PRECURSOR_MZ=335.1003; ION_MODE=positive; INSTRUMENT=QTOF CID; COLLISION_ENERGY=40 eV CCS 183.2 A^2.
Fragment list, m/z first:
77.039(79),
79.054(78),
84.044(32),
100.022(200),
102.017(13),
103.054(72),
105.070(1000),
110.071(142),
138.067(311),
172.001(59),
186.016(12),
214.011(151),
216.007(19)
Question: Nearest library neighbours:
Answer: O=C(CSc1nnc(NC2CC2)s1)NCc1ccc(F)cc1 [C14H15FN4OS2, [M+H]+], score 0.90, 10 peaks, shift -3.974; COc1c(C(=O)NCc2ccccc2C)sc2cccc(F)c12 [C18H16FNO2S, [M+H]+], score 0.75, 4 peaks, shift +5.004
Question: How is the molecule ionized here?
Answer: [M+H]+
Question: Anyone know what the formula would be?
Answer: C15H18N4OS2
Question: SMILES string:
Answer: CC(NC(=O)CSc1nnc(NC2CC2)s1)c1ccccc1
